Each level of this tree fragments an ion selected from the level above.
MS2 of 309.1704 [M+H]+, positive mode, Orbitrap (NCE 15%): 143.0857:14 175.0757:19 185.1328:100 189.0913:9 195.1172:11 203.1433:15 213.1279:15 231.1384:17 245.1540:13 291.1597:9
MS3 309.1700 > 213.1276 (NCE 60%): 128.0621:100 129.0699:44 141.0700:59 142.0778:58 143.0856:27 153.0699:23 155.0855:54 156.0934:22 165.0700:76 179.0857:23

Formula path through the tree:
C17H25O5+ -(C2H8O4)-> C15H17O+
State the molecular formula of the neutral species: C17H24O5
Biosynthesis-based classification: Terpenoids > Sesquiterpenoids > Germacrane sesquiterpenoids
Name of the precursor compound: Inulicin
SMILES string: C=C1C(=O)OC2CC(C)=C(C(C)CCCOC(C)=O)C(O)C12
Where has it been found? Pentanema britannicum, Inula japonica
